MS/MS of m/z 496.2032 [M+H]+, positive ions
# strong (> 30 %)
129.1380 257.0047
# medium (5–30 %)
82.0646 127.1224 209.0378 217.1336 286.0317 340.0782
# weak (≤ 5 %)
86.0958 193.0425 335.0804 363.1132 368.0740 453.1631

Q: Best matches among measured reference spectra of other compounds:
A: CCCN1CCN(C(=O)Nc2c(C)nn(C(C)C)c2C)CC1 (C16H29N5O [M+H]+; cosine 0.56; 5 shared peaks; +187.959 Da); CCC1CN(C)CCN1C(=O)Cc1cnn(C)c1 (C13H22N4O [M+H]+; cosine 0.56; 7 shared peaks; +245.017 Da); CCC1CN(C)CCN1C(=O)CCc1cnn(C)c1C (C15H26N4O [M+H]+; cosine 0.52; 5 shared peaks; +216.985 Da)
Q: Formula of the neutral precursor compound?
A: C22H33N5O4S2
Q: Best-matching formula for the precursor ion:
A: C22H34N5O4S2+
Q: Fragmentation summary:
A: 340.0782 C14H18N3O3S2+, 286.0317 C10H12N3O3S2+, 257.0047 C9H9N2O3S2+, 193.0425 C9H9N2OS+, 129.1380 C7H17N2+, 127.1224 C7H15N2+, 86.0958 C5H12N+, 82.0646 C5H8N+
Q: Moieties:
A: amide; tertiary amine; sulfonamide; piperidine; piperazine; thiophene
Q: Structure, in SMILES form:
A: CCCN1CCN(C(=O)C2CCN(S(=O)(=O)c3cc(-c4noc(CC)n4)sc3C)CC2)CC1
Q: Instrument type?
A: Orbitrap ID-X
Q: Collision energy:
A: NCE 45%
